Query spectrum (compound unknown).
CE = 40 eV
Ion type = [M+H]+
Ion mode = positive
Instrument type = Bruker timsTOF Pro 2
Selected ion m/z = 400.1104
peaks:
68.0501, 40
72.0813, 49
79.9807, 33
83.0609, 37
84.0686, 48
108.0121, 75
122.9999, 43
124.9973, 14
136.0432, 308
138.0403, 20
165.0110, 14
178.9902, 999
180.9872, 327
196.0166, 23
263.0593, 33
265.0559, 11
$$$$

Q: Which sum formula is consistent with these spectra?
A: C17H22ClN3O4S
Q: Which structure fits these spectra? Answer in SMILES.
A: N1(S(=O)(=O)N(CC)CC)CCN(C(=O)c2cc3cc(Cl)ccc3o2)CC1
Q: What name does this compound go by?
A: 4-(5-chloro-1-benzofuran-2-carbonyl)-N,N-diethylpiperazine-1-sulfonamide
